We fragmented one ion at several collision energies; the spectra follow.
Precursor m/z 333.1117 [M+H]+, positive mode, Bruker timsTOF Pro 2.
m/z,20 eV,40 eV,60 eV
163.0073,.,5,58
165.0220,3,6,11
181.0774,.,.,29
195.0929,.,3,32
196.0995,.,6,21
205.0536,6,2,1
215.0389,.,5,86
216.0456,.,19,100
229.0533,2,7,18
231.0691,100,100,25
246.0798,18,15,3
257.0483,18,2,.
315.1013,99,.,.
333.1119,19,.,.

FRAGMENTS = 315.1013 C16H16ClN4O+, 246.0798 C13H13ClN3+, 231.0691 C13H12ClN2+, 229.0533 C13H10ClN2+, 215.0389 C12H8ClN2+, 196.0995 C13H12N2+, 165.0220 C8H6ClN2+, 163.0073 C8H4ClN2+
FORMULA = C16H17ClN4O2
SMILES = Cc1noc(CC2(O)CCCN(c3cc(Cl)ccc3C#N)C2)n1
